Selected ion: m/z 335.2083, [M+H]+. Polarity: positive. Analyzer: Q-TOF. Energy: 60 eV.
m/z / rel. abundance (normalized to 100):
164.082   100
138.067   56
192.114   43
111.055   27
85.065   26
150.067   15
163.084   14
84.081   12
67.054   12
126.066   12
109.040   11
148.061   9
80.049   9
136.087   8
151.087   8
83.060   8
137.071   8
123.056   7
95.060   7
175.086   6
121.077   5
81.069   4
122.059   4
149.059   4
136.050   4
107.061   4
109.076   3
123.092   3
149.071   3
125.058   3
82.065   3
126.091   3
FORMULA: C17H26N4O3
SMILES: Cn1ccnc(N2CCCC(NC(=O)CC3CCCCO3)C2)c1=O
